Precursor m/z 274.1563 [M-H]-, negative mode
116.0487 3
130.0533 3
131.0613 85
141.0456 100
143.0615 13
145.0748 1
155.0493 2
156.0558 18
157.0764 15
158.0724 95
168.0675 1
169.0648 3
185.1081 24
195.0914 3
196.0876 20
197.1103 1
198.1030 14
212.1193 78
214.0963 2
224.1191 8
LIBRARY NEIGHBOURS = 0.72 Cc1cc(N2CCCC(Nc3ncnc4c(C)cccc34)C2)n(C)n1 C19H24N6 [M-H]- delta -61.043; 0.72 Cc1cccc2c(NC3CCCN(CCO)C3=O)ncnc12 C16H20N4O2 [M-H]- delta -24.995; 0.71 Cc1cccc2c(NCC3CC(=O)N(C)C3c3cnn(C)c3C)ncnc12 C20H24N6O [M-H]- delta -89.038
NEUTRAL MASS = 275.1634
CANDIDATE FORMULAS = C15H21N3O2 (+0.7 ppm), C12H22FN3O3 (-3.4 ppm), C13H26NO3P (-5.3 ppm), C14H26ClNO2 (-5.9 ppm); 9 CHNOPSFCl formulas within 10 ppm
FORMULA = C15H21N3O2
GROUPS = alcohol; methoxy; benzene ring; pyrimidine
SMILES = COCC(C)(CCO)Nc1ncnc2c(C)cccc12
INSTRUMENT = Bruker timsTOF Pro 2
COLLISION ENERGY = 40 eV
CCS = 167.5
